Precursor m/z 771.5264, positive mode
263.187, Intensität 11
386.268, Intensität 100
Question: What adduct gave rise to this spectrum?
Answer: [2M+H]+
Question: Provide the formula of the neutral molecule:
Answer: C20H31N7O
Question: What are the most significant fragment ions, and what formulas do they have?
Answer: 386.268 C20H32N7O+, 263.187 C14H23N4O+
Question: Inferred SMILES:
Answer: CC(C)N(C)c1cnn(C2CCCN(Cc3nnc(C4CC4)n3C)C2)c(=O)c1
Question: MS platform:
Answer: Bruker timsTOF Pro 2
Question: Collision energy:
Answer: 40 eV
Question: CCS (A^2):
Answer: 282.1
